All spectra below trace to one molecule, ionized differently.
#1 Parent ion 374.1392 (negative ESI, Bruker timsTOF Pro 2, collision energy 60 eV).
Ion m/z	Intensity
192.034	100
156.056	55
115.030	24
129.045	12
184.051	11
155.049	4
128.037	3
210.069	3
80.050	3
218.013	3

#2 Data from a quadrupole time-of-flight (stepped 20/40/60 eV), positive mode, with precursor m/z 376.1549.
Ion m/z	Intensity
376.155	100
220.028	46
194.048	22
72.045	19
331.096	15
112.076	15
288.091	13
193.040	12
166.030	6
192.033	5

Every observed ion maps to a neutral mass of 375.1465 from 374.1392 as [M-H]-, 375.1476 from 376.1549 as [M+H]+.
1. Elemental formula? C18H22ClN5O2
2. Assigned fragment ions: from the [M-H]- precursor, 210.069 C11H13ClNO-; 192.034 C9H7ClN3-; 184.051 C10H6N3O-; 156.056 C9H6N3-; 80.050 C5H6N-
3. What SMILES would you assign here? CN(C)C(=O)N1CCC(C(=O)Nc2ccc(-n3ccnc3)c(Cl)c2)CC1
